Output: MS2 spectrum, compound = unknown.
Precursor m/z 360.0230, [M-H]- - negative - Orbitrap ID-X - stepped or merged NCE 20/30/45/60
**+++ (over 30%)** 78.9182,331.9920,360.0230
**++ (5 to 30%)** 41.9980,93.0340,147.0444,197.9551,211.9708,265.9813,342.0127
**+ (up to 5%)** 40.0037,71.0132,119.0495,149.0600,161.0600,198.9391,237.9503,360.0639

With [M-H]- as the ion type, we get M = 360.0230 + 1.0073 = 361.0303.
The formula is C17H16BrNO3 (-3.0 ppm, RDBE 10).
Fragment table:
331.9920 C15H11BrNO3-, loss of ethylene (C2H4)
265.9813 C11H9BrNO2-, loss of C6H6O
197.9551 C7H5BrNO-, loss of C10H10O2
147.0444 C9H7O2-, loss of C8H8BrNO
93.0340 C6H5O-, loss of C11H10BrNO2
78.9182 Br-, loss of C17H15NO3; bromide
41.9980 CNO-, loss of C16H15BrO2; cyanate
Structural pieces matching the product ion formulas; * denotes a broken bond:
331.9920 *Oc1ccccc1C(*)(O)CNC(=O)c1cccc(Br)c1
265.9813 *CCC(*)(O)CNC(=O)c1cccc(Br)c1
197.9551 *NC(=O)c1cccc(Br)c1
147.0444 *C1(O)CCOc2ccccc21
Formula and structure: C17H16BrNO3; O=C(NCC1(O)CCOc2ccccc21)c1cccc(Br)c1
